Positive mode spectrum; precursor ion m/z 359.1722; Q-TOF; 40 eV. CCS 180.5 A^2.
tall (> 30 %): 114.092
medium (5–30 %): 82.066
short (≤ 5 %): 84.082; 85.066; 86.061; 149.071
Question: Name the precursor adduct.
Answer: [M+H]+
Question: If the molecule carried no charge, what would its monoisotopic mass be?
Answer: 358.1641
Question: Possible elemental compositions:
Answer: C18H22N4O4 (+2.3 ppm), C20H29Cl2F (+5.3 ppm), C11H27FN6O2S2 (+7.9 ppm); 65 CHNOPSFCl formulas within 10 ppm
Question: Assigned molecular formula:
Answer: C18H22N4O4
Question: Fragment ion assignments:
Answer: 114.092 C6H12NO+; 82.066 C5H8N+
Question: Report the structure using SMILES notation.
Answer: COC1CCN(Cc2nc(C(=O)N3CCc4ccnc(O)c4C3)co2)C1
